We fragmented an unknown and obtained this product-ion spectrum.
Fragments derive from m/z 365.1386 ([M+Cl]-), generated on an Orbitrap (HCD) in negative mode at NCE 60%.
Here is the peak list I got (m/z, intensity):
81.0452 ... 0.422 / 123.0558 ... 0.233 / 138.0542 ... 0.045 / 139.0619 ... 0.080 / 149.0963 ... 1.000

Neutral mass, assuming [M+Cl]-: 365.1386 - 34.9694 = 330.1692 Da.
My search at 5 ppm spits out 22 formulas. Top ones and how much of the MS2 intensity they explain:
C17H22N4O3 0.0 ppm, 100%
C10H22N10OS -2.1 ppm, 100%
C12H23ClN8O +2.6 ppm, 100%
C11H23N8O2P +3.2 ppm, 100%
Result: C17H22N4O3 (0.0 ppm, RDBE 9). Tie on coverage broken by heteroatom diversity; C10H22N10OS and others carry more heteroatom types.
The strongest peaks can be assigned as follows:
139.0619 C5H7N4O-, loss of C12H15ClO2
138.0542 C5H6N4O-, loss of C12H16ClO2
81.0452 C4H5N2-, loss of C13H17ClN2O3
Assigned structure Cc1ccc(C(C)C)c(OCC(=O)NNC(=O)c2cc(C)[nH]n2)c1; molecular formula C17H22N4O3.
